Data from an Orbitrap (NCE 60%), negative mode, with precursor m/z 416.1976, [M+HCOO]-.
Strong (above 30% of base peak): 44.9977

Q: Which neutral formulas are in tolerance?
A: C16H29N5O3S (+0.8 ppm), C14H31FN3O5P (+2.3 ppm), C11H30ClN9OS (+3.1 ppm), C15H34ClN3O3S (-4.2 ppm), C15H33NO7S (+4.4 ppm); 26 CHNOPSFCl formulas within 5 ppm
Q: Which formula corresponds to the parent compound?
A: C16H29N5O3S
Q: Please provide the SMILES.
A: CCN(C1CCN(C(=O)C(c2cncn2C)N(C)C)CC1)S(C)(=O)=O
